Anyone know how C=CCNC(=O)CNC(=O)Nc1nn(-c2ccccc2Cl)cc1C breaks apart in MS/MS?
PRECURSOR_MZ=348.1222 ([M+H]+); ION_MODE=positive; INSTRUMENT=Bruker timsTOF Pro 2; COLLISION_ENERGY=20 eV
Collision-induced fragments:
strong (>30%): 234.044
medium (5-30%): 115.087 263.070 272.129
weak (<5%): 208.065 291.065
CCS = 184.6
